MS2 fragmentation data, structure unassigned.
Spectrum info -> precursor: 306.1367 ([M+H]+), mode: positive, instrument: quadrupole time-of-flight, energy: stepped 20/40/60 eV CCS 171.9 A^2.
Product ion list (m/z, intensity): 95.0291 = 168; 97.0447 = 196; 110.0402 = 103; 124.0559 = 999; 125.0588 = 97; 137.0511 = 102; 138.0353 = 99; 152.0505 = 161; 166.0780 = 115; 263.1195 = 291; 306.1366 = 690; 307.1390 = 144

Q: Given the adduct [M+H]+, what is the neutral mass? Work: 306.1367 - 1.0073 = 305.1294 Da.
29 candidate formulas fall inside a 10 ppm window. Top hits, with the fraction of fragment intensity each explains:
C11H17F2N5O3 -1.7 ppm, 94%
C14H16FN5O2 +2.0 ppm, 94%
C12H21FN3O3P -3.4 ppm, 94%
C11H20FN5O2S -9.0 ppm, 82%
C14H16FN5O2 or C11H17F2N5O3? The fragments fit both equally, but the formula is C14H16FN5O2 (+2.0 ppm, RDBE 9).
Key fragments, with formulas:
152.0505 C8H7FNO+, loss of C6H10N4O
138.0353 C7H5FNO+, loss of C7H12N4O
124.0559 C7H7FN+, loss of C7H10N4O2
110.0402 C6H5FN+, loss of C8H12N4O2
97.0447 C6H6F+, loss of C8H11N5O2
95.0291 C6H4F+, loss of C8H13N5O2
Here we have N-(3-fluorophenyl)-2-[5-(oxan-4-yl)-1H-1,2,3,4-tetrazol-1-yl]acetamide, C14H16FN5O2, whose SMILES is O=C(Cn1nnnc1C1CCOCC1)Nc1cccc(F)c1.
